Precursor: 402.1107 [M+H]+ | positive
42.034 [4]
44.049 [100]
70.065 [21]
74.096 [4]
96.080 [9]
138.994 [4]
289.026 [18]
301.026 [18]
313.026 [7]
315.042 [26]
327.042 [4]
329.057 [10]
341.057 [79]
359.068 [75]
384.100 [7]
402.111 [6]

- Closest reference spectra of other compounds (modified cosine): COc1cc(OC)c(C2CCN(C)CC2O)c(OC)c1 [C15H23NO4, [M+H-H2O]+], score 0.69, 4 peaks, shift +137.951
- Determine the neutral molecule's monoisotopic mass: 401.1030
- Elemental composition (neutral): C21H20ClNO5
- Label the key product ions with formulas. 359.068 C19H16ClO5+; 341.057 C19H14ClO4+; 329.057 C18H14ClO4+; 315.042 C17H12ClO4+; 301.026 C16H10ClO4+; 289.026 C15H10ClO4+; 70.065 C4H8N+; 44.049 C2H6N+
- Which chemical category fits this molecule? Flavonoids / Flavones
- Which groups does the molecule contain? phenol, alcohol, tertiary amine, benzene ring, pyrrolidine, aryl chloride
- Report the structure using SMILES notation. c1(=O)cc(-c2ccccc2Cl)oc2c(C3CCN(C)C3CO)c(O)cc(O)c12
- Name: riviciclib
- Instrument: Orbitrap ID-X
- Collision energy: NCE 45
